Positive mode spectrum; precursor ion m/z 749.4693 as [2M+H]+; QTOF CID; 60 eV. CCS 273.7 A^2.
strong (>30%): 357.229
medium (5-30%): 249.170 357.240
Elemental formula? C20H30N4O3. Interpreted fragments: 357.229 C20H29N4O2+. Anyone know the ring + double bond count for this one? 8. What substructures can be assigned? amide, alcohol, pyrrolidine, imidazole. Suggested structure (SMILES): Cn1cncc1C1CN(C(=O)CC2(O)CCCC2)CC1CNC(=O)C1CC1.
